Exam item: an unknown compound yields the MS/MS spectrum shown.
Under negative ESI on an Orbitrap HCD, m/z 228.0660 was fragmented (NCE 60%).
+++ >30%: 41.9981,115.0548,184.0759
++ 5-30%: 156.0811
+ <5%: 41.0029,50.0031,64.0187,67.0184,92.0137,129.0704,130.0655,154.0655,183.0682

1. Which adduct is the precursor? [M-H]-
2. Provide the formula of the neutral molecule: C13H11NO3
3. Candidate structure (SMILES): Cc1cccc(-c2ccc(C(=O)O)c(=O)[nH]2)c1
